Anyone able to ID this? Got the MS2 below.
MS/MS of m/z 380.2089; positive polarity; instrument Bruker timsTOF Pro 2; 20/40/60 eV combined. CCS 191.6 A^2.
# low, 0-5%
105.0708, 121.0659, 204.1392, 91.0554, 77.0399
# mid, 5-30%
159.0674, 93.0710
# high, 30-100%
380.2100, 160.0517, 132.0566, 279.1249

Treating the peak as [M+H]+ leaves a neutral of 380.2089 - 1.0073 = 379.2016 Da.
Elemental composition C21H25N5O2 (+2.1 ppm, RDBE 12), picked from 43 formulas within 10 ppm.
Consistent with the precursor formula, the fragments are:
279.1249 C16H15N4O+, loss of C5H11NO
160.0517 C8H6N3O+, loss of C13H20N2O
159.0674 C8H7N4+, loss of C13H19NO2
132.0566 C7H6N3+, loss of C14H20N2O2
93.0710 C7H9+, loss of C14H17N5O2
Each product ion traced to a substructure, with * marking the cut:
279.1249 *Cc1ccccc1CNC(=O)c1ccnc2c1ncn2C
160.0517 *C(=O)c1ccnc2c1ncn2C
132.0566 *c1ccnc2c1ncn2C
In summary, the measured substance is Cn1cnc2c(C(=O)NCc3ccccc3CN3CCCC3CO)ccnc21, of composition C21H25N5O2.
